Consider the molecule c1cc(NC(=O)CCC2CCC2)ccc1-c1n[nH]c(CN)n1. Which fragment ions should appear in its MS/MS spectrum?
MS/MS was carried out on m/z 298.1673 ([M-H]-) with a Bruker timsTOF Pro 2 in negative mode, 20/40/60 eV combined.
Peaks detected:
high: m/z 187.0867 270.1363 [C14H16N5O-] 298.1676 [C16H20N5O-]
mid: m/z 117.0461 214.0731 [C10H8N5O-] 254.1171 [C14H14N4O-]
low: m/z 129.0457 [C8H5N2-]
